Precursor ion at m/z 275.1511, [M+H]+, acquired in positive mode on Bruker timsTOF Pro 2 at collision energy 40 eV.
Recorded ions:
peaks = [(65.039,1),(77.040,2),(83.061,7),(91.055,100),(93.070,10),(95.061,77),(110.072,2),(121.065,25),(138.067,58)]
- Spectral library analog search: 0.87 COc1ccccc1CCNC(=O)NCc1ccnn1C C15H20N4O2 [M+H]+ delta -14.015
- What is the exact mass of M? 274.1430
- What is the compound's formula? C14H18N4O2
- Give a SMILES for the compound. COc1ccccc1CNC(=O)NCc1ccnn1C
